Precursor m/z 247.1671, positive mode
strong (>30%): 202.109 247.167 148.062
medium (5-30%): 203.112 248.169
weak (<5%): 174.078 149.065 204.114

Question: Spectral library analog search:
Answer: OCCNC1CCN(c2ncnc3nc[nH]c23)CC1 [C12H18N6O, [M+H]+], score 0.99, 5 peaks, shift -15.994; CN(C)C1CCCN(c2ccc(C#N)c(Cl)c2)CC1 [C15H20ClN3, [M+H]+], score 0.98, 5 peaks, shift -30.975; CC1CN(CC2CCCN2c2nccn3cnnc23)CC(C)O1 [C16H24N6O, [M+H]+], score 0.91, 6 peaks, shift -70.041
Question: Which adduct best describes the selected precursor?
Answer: [M+H]+
Question: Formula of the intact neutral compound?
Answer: C12H18N6
Question: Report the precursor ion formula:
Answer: C12H19N6+
Question: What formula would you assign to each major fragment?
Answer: 202.109 C10H12N5+, 174.078 C8H8N5+, 148.062 C6H6N5+
Question: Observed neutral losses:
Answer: C2H7N (dimethylamine or ethylamine) to 202.109
Question: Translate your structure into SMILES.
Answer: N(CC)C1CCN(c2[nH]cnc3ncnc2-3)CC1
Question: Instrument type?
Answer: Bruker timsTOF Pro 2
Question: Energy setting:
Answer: 20 eV
Question: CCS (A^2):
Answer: 157.2
